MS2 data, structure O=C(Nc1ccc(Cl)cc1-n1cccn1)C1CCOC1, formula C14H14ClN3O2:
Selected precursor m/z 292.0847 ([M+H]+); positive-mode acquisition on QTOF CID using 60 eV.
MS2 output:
mz,intensity,formula
90.035,41,C6H4N+
104.051,39,
123.995,21,C6H3ClN+
129.046,21,
130.053,27,
130.066,40,
131.061,80,
132.069,100,
138.012,48,C7H5ClN+
142.053,26,C9H6N2+
156.058,18,
157.064,34,
158.073,27,
159.079,64,
165.023,55,
192.032,63,C9H7ClN3+
Collision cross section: 170.0
